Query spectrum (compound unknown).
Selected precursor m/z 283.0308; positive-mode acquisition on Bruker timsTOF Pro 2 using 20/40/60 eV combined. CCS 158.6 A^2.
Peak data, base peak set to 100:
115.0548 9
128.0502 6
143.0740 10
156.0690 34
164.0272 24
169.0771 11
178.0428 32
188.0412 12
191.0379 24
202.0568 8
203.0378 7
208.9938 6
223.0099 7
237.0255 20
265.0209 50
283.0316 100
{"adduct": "[M+H]+", "formula": "C12H11ClN2O2S", "groups": "carboxylic acid; thioether; benzene ring; imidazole; aryl chloride", "smiles": "Cc1c(Cl)cccc1-n1ccnc1SCC(=O)O"}
